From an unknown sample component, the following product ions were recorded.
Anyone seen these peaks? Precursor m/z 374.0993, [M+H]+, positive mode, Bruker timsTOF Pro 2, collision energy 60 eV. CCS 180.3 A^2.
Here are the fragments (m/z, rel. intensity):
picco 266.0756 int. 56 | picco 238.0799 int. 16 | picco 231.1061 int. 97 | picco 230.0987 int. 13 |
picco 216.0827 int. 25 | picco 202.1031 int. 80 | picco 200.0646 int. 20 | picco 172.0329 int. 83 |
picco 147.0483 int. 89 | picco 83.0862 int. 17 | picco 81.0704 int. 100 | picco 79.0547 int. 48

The [M+H]+ assignment implies a neutral mass of 374.0993 - 1.0073 = 373.0920 Da.
Within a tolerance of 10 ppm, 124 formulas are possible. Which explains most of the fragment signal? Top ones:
C16H13F2N7S -0.3 ppm, 100%
C14H16FN3O8 -0.3 ppm, 100%
C18H19N3O2S2 +0.4 ppm, 100%
C10H12F5N7O3 -0.4 ppm, 100%
C17H21ClFNO3S +1.5 ppm, 100%
Same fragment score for C17H21ClFNO3S and C16H13F2N7S; reported formula C17H21ClFNO3S (error +1.5 ppm, RDBE 7).
Peak-by-peak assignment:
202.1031 C13H13FN+, loss of C4H9ClO3S
172.0329 C8H8ClFN+, loss of C9H14O3S
147.0483 C6H11O2S+, loss of C11H11ClFNO
81.0704 C6H9+, loss of C11H13ClFNO3S
79.0547 C6H7+, loss of C11H15ClFNO3S
Parts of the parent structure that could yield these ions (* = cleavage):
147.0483 *CC1CCCS(=O)(=O)C1
Correct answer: Cc1c(F)cc(Cl)c2c1CCCN2C(=O)CC1CCCS(=O)(=O)C1 with formula C17H21ClFNO3S
